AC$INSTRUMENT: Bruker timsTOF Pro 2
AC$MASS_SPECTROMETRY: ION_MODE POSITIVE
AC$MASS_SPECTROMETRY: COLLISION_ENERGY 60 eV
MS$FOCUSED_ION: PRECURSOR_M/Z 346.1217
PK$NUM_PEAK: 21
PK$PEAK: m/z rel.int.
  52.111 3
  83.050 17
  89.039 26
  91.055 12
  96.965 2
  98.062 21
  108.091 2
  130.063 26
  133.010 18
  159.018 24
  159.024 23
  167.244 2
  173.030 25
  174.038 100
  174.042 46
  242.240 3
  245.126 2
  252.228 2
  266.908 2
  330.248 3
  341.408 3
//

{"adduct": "[M+H]+", "formula": "C17H19N3O3S", "fragments": "174.042 C9H6N2O2+, 174.038 C10H8NS+, 173.030 C10H7NS+, 89.039 C7H5+, 83.050 C5H7O+", "groups": "amide; alcohol; benzene ring; piperidine; thiazole", "smiles": "Cc1nc(-c2cccc(C(=O)N3CCCC(O)(C(N)=O)C3)c2)cs1"}
